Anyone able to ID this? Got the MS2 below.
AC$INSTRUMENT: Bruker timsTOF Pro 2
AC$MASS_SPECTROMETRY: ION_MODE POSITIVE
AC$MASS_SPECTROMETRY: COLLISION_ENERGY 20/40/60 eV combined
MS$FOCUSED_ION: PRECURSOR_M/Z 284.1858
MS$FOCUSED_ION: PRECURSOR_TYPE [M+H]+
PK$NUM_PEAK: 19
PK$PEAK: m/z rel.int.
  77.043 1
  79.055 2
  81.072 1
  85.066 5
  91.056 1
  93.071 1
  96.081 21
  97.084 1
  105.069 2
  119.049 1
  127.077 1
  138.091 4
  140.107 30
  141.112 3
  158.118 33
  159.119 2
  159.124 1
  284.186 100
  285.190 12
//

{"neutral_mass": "283.1784", "formula": "C15H25NO4", "rdbe": "4", "smiles": "O=C(O)CCC1CCCN(C(=O)CC2CCCCO2)C1"}
